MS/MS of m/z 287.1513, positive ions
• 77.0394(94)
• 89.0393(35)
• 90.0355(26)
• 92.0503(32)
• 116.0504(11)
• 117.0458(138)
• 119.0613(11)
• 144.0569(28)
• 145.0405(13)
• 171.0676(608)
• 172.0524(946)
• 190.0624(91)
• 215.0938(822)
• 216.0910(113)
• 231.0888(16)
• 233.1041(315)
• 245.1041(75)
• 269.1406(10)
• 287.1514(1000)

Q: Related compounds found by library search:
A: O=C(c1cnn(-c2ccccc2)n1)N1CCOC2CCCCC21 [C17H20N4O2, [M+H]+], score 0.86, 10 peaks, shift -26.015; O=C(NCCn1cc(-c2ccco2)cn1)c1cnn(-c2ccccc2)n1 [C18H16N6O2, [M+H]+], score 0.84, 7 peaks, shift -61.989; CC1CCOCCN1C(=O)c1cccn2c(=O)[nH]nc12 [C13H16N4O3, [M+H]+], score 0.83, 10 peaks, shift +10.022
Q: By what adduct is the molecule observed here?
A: [M+H]+
Q: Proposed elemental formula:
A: C15H18N4O2
Q: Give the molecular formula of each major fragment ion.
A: 233.1041 C11H13N4O2+, 215.0938 C11H11N4O+, 172.0524 C9H6N3O+, 171.0676 C9H7N4+, 77.0394 C6H5+
Q: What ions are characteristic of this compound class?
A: 77.0394 = phenyl
Q: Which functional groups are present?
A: amide; benzene ring
Q: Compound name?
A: 5-methyl-4-(1-phenyl-1H-1,2,4-triazole-3-carbonyl)-1,4-oxazepane
Q: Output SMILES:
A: CC1CCOCCN1C(=O)c1ncn(-c2ccccc2)n1
Q: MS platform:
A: Bruker timsTOF Pro 2
Q: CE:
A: 20/40/60 eV combined
Q: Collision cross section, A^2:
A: 165.7
